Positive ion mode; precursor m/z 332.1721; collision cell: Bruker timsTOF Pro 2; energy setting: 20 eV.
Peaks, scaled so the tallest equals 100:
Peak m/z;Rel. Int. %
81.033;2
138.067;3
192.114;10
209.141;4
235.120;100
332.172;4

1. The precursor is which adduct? [M+H]+
2. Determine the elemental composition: C16H21N5O3
3. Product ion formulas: 235.120 C11H15N4O2+, 209.141 C10H17N4O+, 192.114 C10H14N3O+, 138.067 C6H8N3O+
4. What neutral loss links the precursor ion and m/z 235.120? C5H7NO
5. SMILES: Cn1ccnc(N2CCC(NC(=O)NCc3ccoc3)CC2)c1=O
